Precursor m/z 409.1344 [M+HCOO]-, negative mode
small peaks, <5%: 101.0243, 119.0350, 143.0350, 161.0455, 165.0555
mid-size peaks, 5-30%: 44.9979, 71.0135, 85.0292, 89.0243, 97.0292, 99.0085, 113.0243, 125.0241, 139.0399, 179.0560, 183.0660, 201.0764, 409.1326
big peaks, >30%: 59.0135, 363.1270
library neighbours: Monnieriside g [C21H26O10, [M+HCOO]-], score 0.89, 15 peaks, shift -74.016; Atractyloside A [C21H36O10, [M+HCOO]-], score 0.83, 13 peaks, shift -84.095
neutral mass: 364.1369
formula: C15H24O10
fragments: 201.0764 C9H13O5-; 183.0660 C9H11O4-; 59.0135 C2H3O2-
diagnostic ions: 113.0243 = hexuronic-acid or hexose ring fragment, 59.0135 = acetate or sugar cross-ring ion
class: Terpene glycosides
name: Harpagide
smiles: CC1(O)CC(O)C2(O)C=COC(OC3OC(CO)C(O)C(O)C3O)C12
reported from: Scrophularia ningpoensis, Harpagophytum procumbens, Ajuga reptans, among others
instrument: Orbitrap ID-X
collision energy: stepped or merged NCE 15/20/60
